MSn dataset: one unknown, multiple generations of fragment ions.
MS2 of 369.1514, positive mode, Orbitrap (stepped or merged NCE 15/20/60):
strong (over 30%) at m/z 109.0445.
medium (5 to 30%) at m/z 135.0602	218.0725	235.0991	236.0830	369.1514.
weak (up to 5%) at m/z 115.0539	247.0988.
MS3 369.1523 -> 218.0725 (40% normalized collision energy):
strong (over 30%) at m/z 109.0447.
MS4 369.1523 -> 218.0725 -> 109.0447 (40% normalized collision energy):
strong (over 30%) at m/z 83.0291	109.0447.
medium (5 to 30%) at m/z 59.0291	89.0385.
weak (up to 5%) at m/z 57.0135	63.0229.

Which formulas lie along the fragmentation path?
C20H19F2N4O+ -(C9H10FN)-> C11H9FN3O+ -(C4H3N3O)-> C7H6F+
1. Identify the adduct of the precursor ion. [M+H]+
2. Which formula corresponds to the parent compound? C20H18F2N4O
3. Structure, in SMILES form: c1cc(F)cc(C2CC2NC(=O)c2nnn(Cc3ccc(F)cc3)c2C)c1
